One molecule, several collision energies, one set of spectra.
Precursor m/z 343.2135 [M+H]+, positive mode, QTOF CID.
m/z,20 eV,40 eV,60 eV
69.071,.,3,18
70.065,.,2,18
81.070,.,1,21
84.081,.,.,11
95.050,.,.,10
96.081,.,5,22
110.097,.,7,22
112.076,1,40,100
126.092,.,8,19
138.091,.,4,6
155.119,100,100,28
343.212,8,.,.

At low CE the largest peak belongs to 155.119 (C8H15N2O+); by high CE, 112.076 (C6H10NO+) is largest.
{"fragments": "155.119 C8H15N2O+, 126.092 C7H12NO+, 112.076 C6H10NO+, 110.097 C7H12N+, 96.081 C6H10N+, 84.081 C5H10N+, 81.070 C6H9+, 70.065 C4H8N+", "formula": "C19H26N4O2", "smiles": "CC(C)c1ccc(-c2noc(CN3CCC(CC(N)=O)CC3)n2)cc1"}
